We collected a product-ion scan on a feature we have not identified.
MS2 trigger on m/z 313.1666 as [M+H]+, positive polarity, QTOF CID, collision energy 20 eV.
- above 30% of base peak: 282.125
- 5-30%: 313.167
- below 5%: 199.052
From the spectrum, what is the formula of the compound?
C17H20N4O2
What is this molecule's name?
methyl({1-[3-(pyrazin-2-yloxy)benzoyl]pyrrolidin-2-yl}methyl)amine
Candidate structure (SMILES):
CNCC1CCCN1C(=O)c1cccc(Oc2cnccn2)c1
